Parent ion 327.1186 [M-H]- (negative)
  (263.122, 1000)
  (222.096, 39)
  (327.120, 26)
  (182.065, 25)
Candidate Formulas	C15H21FN2O3S (+0.6 ppm), C12H26Cl2N4S (+1.1 ppm), C23H17FO (-1.4 ppm), C15H21F5S (-7.7 ppm), C11H17FN8OS (+8.7 ppm); 58 CHNOPSFCl formulas within 10 ppm
Formula	C15H21FN2O3S
Smiles	s1c(C)nc(CC(C)C)c1C(=O)N1CCC(CF)(C(=O)O)C1
Name	3-(fluoromethyl)-1-[2-methyl-4-(2-methylpropyl)-1,3-thiazole-5-carbonyl]pyrrolidine-3-carboxylic acid
Instrument	Bruker timsTOF Pro 2
Collision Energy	20 eV
Ccs	178.9
